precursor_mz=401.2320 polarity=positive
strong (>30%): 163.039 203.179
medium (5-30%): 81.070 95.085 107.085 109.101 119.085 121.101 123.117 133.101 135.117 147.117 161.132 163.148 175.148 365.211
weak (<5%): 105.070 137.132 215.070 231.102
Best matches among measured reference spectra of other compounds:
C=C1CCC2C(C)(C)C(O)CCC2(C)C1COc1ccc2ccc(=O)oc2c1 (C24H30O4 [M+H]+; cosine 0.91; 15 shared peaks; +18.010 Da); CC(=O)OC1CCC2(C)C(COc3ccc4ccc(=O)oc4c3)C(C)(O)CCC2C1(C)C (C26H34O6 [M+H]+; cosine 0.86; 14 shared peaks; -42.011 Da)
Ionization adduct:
[M+H]+
Possible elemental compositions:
C24H32O5 (-0.6 ppm), C16H34ClFN4O4 (-1.3 ppm), C19H35F3O3S (-2.9 ppm); 33 CHNOPSFCl formulas within 5 ppm
Predicted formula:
C24H32O5
What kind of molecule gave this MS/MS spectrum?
Coumarins and derivatives
Predicted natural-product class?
Shikimates and Phenylpropanoids; Coumarins; Simple coumarins
Key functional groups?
alcohol; benzene ring
Annotated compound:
7-[(2,6-dihydroxy-2,5,5,8a-tetramethyl-3,4,4a,6,7,8-hexahydro-1H-naphthalen-1-yl)methoxy]chromen-2-one
Predicted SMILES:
c12ccc(OCC3C(C)(O)CCC4C(C)(C)C(O)CCC34C)cc1oc(=O)cc2
Occurrence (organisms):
Ferula assa-foetida, Ferula sinaica and 10 more
Instrument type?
Orbitrap ID-X
Which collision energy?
NCE 30%
